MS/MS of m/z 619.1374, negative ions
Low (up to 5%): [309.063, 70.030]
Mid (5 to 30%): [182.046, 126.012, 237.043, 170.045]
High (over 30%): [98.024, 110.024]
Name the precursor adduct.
[2M-H]-
Suggest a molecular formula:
C14H15ClN2O4
Detected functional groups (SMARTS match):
carboxylic acid; amide; lactam; benzene ring; aryl chloride
Compound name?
3-{[1-(4-chlorophenyl)-5-oxopyrrolidin-3-yl]formamido}propanoic acid
Propose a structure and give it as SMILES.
O=C(O)CCNC(=O)C1CC(=O)N(c2ccc(Cl)cc2)C1
Instrument:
Bruker timsTOF Pro 2
Which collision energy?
60 eV
CCS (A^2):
229.9
